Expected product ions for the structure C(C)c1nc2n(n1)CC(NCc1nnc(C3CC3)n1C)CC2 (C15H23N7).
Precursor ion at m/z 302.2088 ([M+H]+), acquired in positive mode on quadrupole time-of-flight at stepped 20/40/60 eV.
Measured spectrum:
weak (<5%): 68.050 [C4H6N+], 83.061, 98.072 [C4H8N3+]
medium (5-30%): 82.066 [C5H8N+], 136.087 [C7H10N3+], 150.103 [C8H12N3+]
strong (>30%): 124.088 [C6H10N3+], 179.130 [C9H15N4+], 302.209 [C15H24N7+]
